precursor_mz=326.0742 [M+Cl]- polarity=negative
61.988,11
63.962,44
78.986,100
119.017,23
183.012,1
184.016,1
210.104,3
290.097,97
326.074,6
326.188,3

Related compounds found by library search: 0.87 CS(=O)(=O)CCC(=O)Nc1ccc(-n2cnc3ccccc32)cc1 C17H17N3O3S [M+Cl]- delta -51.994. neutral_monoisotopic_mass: 291.1041. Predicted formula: C14H17N3O2S. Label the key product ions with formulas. 290.097 C14H16N3O2S-, 210.104 C13H12N3-, 119.017 C4H7O2S-, 78.986 CH3O2S-, 63.962 O2S-. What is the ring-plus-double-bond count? 8. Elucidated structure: Cc1ccc2ncnc(NCC3(S(C)(=O)=O)CC3)c2c1. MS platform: Orbitrap ID-X, MSn scans merged into one pseudo-MS2. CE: NCE 15/20/40/60 merged.
